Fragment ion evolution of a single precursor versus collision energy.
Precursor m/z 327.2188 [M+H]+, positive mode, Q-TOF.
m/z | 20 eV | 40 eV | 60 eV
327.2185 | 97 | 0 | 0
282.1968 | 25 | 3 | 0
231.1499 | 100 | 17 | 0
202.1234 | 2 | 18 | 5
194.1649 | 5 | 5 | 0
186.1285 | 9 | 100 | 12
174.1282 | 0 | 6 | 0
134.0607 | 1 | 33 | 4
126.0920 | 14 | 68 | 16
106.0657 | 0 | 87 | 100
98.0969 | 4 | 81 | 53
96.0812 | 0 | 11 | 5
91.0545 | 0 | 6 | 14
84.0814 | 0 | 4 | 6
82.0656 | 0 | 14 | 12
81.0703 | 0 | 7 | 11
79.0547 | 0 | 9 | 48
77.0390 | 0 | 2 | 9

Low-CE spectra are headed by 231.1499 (C14H19N2O+); high-CE spectra are headed by 106.0657 (C7H8N+).
Fragments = 282.1968 C18H24N3+; 231.1499 C14H19N2O+; 202.1234 C13H16NO+; 186.1285 C13H16N+; 134.0607 C8H8NO+; 126.0920 C7H12NO+; 106.0657 C7H8N+; 98.0969 C6H12N+
Formula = C19H26N4O
Smiles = Cc1cc(C)n(CC2CCCCN2C(C(N)=O)c2ccccc2)n1
Name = 2-{2-[(3,5-dimethyl-1H-pyrazol-1-yl)methyl]piperidin-1-yl}-2-phenylacetamide
